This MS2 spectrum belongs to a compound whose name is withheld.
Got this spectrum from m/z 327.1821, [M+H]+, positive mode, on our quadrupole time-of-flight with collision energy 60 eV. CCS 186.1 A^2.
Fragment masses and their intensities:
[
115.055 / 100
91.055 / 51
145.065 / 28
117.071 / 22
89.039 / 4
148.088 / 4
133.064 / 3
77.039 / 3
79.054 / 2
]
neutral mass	326.1743
precursor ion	C18H23N4O2+
fragments	145.065 C10H9O+; 117.071 C9H9+; 115.055 C9H7+; 91.055 C7H7+; 89.039 C7H5+
diagnostic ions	91.055 = benzyl/tropylium, 77.039 = phenyl
formula	C18H22N4O2
rdbe	10
groups	amide, alcohol, benzene ring
smiles	c1cc(C(=O)NCC2CC(c3nnc[nH]3)CC2O)cc(C2CC2)c1
